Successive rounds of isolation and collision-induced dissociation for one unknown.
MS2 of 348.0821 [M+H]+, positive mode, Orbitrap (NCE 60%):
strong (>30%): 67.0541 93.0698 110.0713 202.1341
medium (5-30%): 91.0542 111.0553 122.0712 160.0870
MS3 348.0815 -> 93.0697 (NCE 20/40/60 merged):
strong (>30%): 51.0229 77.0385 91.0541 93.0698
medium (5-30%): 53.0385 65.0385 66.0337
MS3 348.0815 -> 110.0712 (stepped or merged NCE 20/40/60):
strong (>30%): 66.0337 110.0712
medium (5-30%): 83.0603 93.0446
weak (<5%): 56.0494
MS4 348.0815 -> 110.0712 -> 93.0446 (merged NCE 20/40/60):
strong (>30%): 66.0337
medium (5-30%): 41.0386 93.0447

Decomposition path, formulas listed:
C15H19BrN5+ -(C8H10BrN5)-> C7H9+
C15H19BrN5+ -(C10H11BrN2)-> C5H8N3+ -(H3N)-> C5H5N2+
Q: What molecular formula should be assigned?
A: C15H18BrN5
Q: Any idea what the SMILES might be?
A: Cc1cncc(N2C3CCC2CC(n2cc(Br)cn2)C3)n1
